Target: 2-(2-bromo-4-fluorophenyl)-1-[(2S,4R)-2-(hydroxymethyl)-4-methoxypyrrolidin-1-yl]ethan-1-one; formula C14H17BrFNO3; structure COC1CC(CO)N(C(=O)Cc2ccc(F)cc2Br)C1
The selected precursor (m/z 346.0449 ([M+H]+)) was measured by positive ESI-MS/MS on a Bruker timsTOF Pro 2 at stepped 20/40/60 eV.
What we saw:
<mzs>346.0455 328.0348 314.0194 186.9561 132.1027 114.0923 108.0376 107.0299 100.0767 82.0666 80.0509</mzs>
<intensities>0.73 0.07 0.02 1.00 0.69 0.07 0.14 0.05 0.18 0.11 0.02</intensities>
